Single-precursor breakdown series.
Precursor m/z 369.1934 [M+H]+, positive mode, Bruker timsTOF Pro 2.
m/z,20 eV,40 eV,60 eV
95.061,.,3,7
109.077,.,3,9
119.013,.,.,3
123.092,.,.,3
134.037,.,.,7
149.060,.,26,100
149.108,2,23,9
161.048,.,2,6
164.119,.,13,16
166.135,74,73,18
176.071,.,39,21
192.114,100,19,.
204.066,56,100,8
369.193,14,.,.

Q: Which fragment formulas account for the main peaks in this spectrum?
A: 204.066 C11H10NO3+, 192.114 C10H14N3O+, 176.071 C10H10NO2+, 166.135 C9H16N3+, 164.119 C9H14N3+, 149.108 C9H13N2+
Q: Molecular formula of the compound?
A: C20H24N4O3
Q: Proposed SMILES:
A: COc1cc2cc(C(=O)N3CCC(c4cc(C)n[nH]4)CC3)[nH]c2cc1OC
